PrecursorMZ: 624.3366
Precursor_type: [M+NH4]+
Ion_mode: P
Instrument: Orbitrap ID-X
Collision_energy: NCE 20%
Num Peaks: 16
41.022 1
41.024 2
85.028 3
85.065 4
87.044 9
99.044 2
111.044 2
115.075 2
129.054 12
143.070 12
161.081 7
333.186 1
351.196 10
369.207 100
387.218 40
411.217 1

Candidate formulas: C26H55O9PS2 (+0.4 ppm), C32H46O11 (-2.0 ppm), C28H57Cl2O5PS (-2.2 ppm), C31H44ClF5N2O2 (+2.7 ppm); 230 CHNOPSFCl formulas within 5 ppm
Based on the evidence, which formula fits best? C32H46O11
Formula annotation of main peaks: 387.218 C23H31O5+; 369.207 C23H29O4+; 351.196 C23H27O3+; 143.070 C7H11O3+; 129.054 C6H9O3+
Based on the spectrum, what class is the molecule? Steroids and steroid derivatives / Steroidal glycosides
What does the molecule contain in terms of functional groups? ester, lactone, alcohol, methoxy, steroid-type tetracycle
Give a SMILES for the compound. COC1C(O)C(C)OC(OC2C=C3C(OC(C)=O)CC4(O)C(CCC5(C)C(C6=CC(=O)OC6)CCC54O)C3(C)CC2)C1O
